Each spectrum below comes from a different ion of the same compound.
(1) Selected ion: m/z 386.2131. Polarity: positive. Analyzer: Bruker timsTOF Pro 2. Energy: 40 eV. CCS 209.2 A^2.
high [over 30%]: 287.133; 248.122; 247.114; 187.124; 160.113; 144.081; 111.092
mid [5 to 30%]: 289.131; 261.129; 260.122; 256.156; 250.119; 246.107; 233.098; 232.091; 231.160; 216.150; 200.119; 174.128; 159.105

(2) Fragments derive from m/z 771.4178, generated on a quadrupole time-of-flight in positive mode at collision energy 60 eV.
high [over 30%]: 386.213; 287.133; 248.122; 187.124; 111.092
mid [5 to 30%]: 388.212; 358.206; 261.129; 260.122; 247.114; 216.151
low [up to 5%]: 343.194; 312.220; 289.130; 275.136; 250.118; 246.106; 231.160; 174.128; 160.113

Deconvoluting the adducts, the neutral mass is 385.2058 from 386.2131 as [M+H]+; 385.2053 from 771.4178 as [2M+H]+.
- Give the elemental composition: C19H27N7S
- What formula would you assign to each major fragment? from the [2M+H]+ precursor, 386.213 C19H28N7S+; 260.122 C14H18N3S+; 248.122 C13H18N3S+; 246.106 C13H16N3S+; 216.151 C13H18N3+
- Predicted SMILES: CCCCn1nnnc1CSc1nnc(-c2ccc(C(C)(C)C)cc2)n1C
